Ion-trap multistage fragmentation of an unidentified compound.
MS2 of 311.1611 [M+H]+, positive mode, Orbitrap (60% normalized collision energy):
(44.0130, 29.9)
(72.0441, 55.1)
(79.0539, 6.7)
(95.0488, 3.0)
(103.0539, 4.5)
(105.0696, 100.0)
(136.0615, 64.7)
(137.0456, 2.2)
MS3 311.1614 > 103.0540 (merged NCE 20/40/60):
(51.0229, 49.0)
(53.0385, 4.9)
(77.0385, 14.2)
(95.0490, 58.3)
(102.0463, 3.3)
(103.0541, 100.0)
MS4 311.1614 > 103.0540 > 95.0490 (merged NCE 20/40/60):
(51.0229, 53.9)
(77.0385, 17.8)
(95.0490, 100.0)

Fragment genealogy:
C16H19N6O+ -(C8H12N6O)-> C8H7+
FORMULA: C16H18N6O
SMILES: CC(NC(=O)CCn1cnc2c(N)ncnc21)c1ccccc1
